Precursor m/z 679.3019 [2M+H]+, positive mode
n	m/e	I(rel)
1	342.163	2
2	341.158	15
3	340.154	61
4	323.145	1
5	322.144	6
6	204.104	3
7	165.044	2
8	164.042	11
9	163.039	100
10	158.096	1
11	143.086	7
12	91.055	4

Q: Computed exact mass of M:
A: 339.1471
Q: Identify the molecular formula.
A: C20H21NO4
Q: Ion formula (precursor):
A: C40H43N2O8+
Q: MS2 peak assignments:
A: 340.154 C20H22NO4+; 163.039 C9H7O3+; 143.086 C11H11+
Q: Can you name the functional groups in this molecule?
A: amide; alcohol; benzene ring; pyrrolidine
Q: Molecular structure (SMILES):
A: O=C(c1ccc2c(c1)OCCO2)N1CC(O)C(Cc2ccccc2)C1
Q: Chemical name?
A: rac-(3R,4S)-4-benzyl-1-(2,3-dihydro-1,4-benzodioxine-6-carbonyl)pyrrolidin-3-ol
Q: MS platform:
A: Bruker timsTOF Pro 2
Q: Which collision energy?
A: 60 eV
Q: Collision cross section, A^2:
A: 262.7
